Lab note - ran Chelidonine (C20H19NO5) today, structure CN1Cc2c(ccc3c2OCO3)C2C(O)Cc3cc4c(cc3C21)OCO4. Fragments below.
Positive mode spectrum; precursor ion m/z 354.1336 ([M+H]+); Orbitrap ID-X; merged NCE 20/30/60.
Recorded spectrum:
1) 354.133,100 [C20H20NO5+]
2) 275.071,66 [C18H11O3+]
3) 247.075,38 [C17H11O2+]
4) 189.070,23
5) 305.081,23 [C19H13O4+]
6) 323.092,22 [C19H15O5+]
7) 217.065,21 [C16H9O+]
8) 336.123,6 [C20H18NO4+]
